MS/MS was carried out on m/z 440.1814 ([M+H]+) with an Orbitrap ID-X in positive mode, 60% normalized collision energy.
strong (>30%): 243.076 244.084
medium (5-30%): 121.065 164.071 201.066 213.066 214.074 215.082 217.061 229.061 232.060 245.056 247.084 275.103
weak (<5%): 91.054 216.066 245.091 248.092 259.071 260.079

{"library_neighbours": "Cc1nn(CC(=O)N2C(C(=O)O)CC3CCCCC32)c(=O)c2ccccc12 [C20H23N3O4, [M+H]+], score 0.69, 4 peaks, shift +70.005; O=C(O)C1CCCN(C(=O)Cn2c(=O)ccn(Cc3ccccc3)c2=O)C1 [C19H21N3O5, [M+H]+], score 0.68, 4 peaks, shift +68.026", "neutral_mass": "439.1743", "formula": "C23H25N3O6", "smiles": "COc1cccc(CNC(=O)Cn2nc(-c3cc(OC)c(OC)c(OC)c3)ccc2=O)c1"}
